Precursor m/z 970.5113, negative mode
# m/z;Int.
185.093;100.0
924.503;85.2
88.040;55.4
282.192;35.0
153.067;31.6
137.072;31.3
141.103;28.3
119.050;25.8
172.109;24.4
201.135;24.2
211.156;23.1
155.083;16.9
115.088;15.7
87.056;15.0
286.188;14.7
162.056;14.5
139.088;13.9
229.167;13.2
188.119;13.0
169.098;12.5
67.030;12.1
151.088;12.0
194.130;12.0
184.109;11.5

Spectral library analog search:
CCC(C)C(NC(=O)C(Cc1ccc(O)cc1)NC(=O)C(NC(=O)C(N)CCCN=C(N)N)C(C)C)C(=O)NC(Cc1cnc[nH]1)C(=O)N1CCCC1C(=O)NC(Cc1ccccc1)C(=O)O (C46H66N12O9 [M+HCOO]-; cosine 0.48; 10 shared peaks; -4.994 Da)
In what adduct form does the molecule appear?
[M+HCOO]-
Elemental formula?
C43H67N13O10
Ion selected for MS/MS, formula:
C44H68N13O12-
Exercise: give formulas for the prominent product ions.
924.503 C43H66N13O10-; 185.093 C8H13N2O3-; 155.083 C7H11N2O2-; 141.103 C7H13N2O-; 139.088 C7H11N2O-; 137.072 C7H9N2O-; 88.040 C3H6NO2-; 87.056 C3H7N2O-
Compound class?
Organic Polymers > Polypeptides
Substructures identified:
carboxylic acid, amide, phenol, secondary amine, guanidine, benzene ring, pyrrolidine
Molecular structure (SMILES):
C(c1cnc[nH]1)C(NC(=O)C(NC(=O)C(Cc1ccc(O)cc1)NC(=O)C(NC(=O)C(CCCN=C(N)N)NC(=O)CNC)C(C)C)C(C)CC)C(=O)N1CCCC1C(=O)NC(C)C(=O)O
Which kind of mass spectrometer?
Orbitrap ID-X
CE:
NCE 15/20/60 merged
